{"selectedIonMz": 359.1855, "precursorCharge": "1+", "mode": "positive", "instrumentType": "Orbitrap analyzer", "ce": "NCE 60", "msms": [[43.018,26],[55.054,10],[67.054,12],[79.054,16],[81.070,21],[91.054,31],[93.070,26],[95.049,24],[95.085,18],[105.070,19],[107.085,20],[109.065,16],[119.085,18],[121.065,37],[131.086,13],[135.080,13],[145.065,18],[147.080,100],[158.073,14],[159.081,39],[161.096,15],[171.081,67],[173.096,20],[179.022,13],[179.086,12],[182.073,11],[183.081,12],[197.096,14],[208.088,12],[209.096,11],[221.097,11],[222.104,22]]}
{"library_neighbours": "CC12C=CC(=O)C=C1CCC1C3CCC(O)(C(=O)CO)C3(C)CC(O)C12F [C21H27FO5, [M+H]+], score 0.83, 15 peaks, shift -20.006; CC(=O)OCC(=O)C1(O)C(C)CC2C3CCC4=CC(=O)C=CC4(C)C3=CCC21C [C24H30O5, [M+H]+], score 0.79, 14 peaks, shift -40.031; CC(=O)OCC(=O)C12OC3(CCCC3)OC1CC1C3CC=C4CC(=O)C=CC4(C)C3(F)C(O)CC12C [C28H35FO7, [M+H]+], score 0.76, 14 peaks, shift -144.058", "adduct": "[M+H]+", "formula": "C21H26O5", "fragments": "171.081 C12H11O+, 159.081 C11H11O+, 147.080 C10H11O+, 121.065 C8H9O+, 95.049 C6H7O+, 93.070 C7H9+, 91.054 C7H7+, 43.018 C2H3O+", "smiles": "CC12C=CC(=O)C=C1CCC1C2C(=O)CC2(C)C1CCC2(O)C(=O)CO", "name": "prednisone"}
